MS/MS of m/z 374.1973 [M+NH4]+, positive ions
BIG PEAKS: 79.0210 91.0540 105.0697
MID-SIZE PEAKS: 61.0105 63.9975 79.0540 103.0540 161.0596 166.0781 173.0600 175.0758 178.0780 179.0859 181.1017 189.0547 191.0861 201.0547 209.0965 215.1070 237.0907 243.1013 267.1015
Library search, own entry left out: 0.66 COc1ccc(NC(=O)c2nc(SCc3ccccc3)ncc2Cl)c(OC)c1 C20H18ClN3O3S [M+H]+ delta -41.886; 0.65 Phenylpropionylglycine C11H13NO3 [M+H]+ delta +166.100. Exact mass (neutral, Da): 356.1624. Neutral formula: C21H24O5. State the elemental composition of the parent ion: C21H28NO5+. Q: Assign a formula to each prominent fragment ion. 267.1015 C17H15O3+; 237.0907 C16H13O2+; 201.0547 C12H9O3+; 189.0547 C11H9O3+; 173.0600 C11H9O2+; 105.0697 C8H9+; 103.0540 C8H7+; 91.0540 C7H7+. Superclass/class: Phenylpropanoids and polyketides / Stilbenes. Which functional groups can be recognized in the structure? carboxylic acid; alcohol; methoxy; benzene ring. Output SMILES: COc1cc(CCc2ccccc2)c(C(=O)O)c2c1CC(C(C)(C)O)O2. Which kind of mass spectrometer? Orbitrap ID-X. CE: NCE 60.
